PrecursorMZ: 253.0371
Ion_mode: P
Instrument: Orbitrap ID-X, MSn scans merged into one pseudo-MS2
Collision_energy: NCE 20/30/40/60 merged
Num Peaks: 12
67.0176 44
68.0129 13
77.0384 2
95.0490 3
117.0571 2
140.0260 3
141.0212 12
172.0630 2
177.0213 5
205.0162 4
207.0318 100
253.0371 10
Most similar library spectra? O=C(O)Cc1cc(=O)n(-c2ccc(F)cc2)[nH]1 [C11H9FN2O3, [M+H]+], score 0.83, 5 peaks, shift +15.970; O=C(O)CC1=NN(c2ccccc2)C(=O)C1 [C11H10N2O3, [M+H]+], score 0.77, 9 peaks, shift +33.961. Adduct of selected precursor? [M+H]+. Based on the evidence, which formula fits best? C11H9ClN2O3. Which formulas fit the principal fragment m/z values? 207.0318 C10H8ClN2O+, 68.0129 C3H2NO+, 67.0176 C4H3O+. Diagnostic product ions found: 77.0384 = phenyl. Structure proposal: O=C(O)CC1=NN(c2cccc(Cl)c2)C(=O)C1.
